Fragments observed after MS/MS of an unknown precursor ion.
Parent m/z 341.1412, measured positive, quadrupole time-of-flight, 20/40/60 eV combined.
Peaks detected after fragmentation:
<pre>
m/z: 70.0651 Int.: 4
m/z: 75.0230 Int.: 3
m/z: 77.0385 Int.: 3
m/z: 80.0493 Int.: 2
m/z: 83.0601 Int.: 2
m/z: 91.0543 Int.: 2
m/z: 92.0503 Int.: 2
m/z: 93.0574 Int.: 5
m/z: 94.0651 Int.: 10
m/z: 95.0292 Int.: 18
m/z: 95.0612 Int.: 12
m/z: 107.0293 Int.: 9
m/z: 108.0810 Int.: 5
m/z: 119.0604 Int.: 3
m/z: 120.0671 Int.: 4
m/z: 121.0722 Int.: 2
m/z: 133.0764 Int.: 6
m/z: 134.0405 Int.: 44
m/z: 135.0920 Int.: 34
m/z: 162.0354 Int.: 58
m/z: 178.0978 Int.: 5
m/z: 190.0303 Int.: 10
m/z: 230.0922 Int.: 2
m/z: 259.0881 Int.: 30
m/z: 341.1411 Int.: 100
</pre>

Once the [M+H]+ adduct is accounted for, M = 341.1412 - 1.0073 = 340.1339 Da.
Of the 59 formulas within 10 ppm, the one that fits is C18H17FN4O2 (+1.1 ppm, RDBE 12).
Taking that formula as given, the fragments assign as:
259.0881 C14H12FN2O2+, loss of C4H6N2
190.0303 C10H5FNO2+, loss of C8H13N3
178.0978 C9H12N3O+, loss of C9H6FNO
162.0354 C9H5FNO+, loss of C9H13N3O
135.0920 C8H11N2+, loss of C10H7FN2O2
134.0405 C8H5FN+, loss of C10H13N3O2
133.0764 C8H9N2+, loss of C10H9FN2O2
95.0292 C6H4F+, loss of C12H14N4O2
94.0651 C6H8N+, loss of C12H10FN3O2
Proposed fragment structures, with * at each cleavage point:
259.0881 *C1CCCN1C(=O)c1cc(-c2cccc(F)c2)no1
190.0303 *C(=O)c1cc(-c2cccc(F)c2)no1
178.0978 *C(=O)N1CCCC1c1cnn(C)c1
162.0354 *c1cc(-c2cccc(F)c2)no1
Correct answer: Cn1cc(C2CCCN2C(=O)c2cc(-c3cccc(F)c3)no2)cn1 with formula C18H17FN4O2
